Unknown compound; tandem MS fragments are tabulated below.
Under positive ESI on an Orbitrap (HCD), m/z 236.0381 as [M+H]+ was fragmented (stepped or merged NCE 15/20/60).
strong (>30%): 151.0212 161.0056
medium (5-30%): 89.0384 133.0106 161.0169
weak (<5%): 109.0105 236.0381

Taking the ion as [M+H]+, the neutral mass is 236.0381 - 1.0073 = 235.0308 Da.
5 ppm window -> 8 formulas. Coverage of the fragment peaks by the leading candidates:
C5H8F3NO6 +1.9 ppm, 63%
C11H9NO3S +2.2 ppm, 86%
C8H10FNO4S -2.7 ppm, 23%
C9H11F2NS2 +3.1 ppm, 7%
Looks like C11H9NO3S is the answer: fragments fit, +2.2 ppm, RDBE 8.
Main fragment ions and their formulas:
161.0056 C9H5OS+, loss of glycine (C2H5NO2)
133.0106 C8H5S+, loss of C3H5NO3
These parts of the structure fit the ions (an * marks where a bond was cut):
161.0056 *C(=O)c1ccc2sccc2c1
133.0106 *c1ccc2sccc2c1
Answer: C11H9NO3S, O=C(O)CNC(=O)c1ccc2sccc2c1
